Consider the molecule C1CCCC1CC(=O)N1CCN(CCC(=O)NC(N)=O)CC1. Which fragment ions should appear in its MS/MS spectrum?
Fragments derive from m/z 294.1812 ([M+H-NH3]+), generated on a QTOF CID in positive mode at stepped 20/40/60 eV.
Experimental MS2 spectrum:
>30%: 184.109 99.092 294.182 209.165 | 5-30%: 83.086 70.065 111.081 251.139 | <5%: 84.069 180.138
Ion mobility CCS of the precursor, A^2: 177.6
